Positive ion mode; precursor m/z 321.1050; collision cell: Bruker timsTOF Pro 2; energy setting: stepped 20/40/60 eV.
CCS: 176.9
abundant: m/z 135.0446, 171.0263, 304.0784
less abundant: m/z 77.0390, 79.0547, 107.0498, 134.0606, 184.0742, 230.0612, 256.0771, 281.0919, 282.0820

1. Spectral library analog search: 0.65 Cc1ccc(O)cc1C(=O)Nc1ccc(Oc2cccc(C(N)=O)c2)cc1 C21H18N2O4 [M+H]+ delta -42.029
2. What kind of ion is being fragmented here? [M+H]+
3. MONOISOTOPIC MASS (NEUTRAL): 320.0972
4. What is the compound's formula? C16H14F2N2O3
5. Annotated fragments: 304.0784 C16H12F2NO3+; 171.0263 C8H5F2O2+; 135.0446 C8H7O2+
6. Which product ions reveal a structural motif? 77.0390 = phenyl
7. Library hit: 3-({[3-(difluoromethoxy)phenyl]formamido}methyl)benzamide
8. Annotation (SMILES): c1cc(CNC(=O)c2cccc(OC(F)F)c2)cc(C(N)=O)c1
